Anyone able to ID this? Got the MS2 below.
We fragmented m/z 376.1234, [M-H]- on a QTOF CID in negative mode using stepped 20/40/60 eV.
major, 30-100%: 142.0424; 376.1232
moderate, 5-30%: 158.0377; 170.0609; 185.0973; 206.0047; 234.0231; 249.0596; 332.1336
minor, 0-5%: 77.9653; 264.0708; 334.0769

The [M-H]- assignment implies a neutral mass of 376.1234 + 1.0073 = 377.1307 Da.
Of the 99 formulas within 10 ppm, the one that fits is C19H23NO5S (+2.6 ppm, RDBE 9).
Key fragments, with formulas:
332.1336 C18H22NO3S-, loss of carbon dioxide (CO2)
264.0708 C13H14NO3S-, loss of C6H8O2
249.0596 C13H13O3S-, loss of C6H9NO2
234.0231 C11H8NO3S-, loss of C8H14O2
185.0973 C13H13O-, loss of C6H9NO4S
142.0424 C10H6O-, loss of C9H16NO4S
This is 1-[(4-propoxynaphthalen-1-yl)sulfonyl]piperidine-4-carboxylic acid (C19H23NO5S): CCCOc1ccc(S(=O)(=O)N2CCC(C(=O)O)CC2)c2ccccc12
